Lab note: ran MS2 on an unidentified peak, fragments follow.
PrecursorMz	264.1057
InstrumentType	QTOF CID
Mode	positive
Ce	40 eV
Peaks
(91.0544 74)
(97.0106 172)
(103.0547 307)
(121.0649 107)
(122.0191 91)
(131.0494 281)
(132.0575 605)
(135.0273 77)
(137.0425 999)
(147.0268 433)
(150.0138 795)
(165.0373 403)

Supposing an [M+H-NH3]+ ion, M works out to 264.1057 + 16.0193 = 280.1250 Da.
Of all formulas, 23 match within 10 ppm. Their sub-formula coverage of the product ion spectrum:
C14H20N2O2S +1.5 ppm, 100%
C11H21FN2O3S -2.6 ppm, 33%
C9H21ClN6S +4.6 ppm, 72%
C7H17FN8OS +7.0 ppm, 98%
Candidate C14H20N2O2S preferred (+1.5 ppm, RDBE 6); candidates such as C7H17FN8OS achieve the same coverage only with more heteroatom kinds.
Assigned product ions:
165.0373 C9H9OS+, loss of C5H9NO
150.0138 C8H6OS+, loss of C6H12NO
147.0268 C9H7S+, loss of C5H11NO2
137.0425 C8H9S+, loss of C6H9NO2
135.0273 C8H7S+, loss of C6H11NO2
122.0191 C7H6S+, loss of C7H12NO2
121.0649 C8H9O+, loss of C6H9NOS
97.0106 C5H5S+, loss of C9H13NO2
Annotated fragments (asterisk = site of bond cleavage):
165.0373 *C(=O)C1CC1c1ccc(C)s1
150.0138 *C(=O)C1CC1c1ccc(*)s1
137.0425 *C1CC1c1ccc(C)s1
135.0273 *C1CC1c1ccc(C)s1
Spectrum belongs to 2,2-dimethyl-3-{[2-(5-methylthiophen-2-yl)cyclopropyl]formamido}propanamide (C14H20N2O2S); structure given as Cc1ccc(C2CC2C(=O)NCC(C)(C)C(N)=O)s1.
